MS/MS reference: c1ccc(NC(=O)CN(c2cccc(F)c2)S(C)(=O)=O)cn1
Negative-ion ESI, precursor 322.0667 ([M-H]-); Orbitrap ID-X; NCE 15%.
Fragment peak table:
+ 0-5%: [164.051]
++ 5-30%: [78.985 228.012 242.072 322.066]
+++ 30-100%: [244.088]
